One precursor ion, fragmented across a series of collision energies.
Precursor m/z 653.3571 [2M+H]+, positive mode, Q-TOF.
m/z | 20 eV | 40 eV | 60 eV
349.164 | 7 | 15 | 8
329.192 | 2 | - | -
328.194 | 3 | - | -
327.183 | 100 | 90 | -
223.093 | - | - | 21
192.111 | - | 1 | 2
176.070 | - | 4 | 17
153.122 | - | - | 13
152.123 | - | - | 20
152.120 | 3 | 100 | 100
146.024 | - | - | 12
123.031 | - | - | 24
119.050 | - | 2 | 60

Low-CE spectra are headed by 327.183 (C18H23N4O2+); high-CE spectra are headed by 152.120 (C8H14N3+).
Question: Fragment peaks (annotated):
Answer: 327.183 C18H23N4O2+; 176.070 C10H10NO2+; 152.120 C8H14N3+; 119.050 C8H7O+
Question: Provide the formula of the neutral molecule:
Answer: C18H22N4O2
Question: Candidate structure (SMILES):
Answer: Cc1ccccc1C(=O)NCC(=O)N1CCCC(c2ccn[nH]2)C1
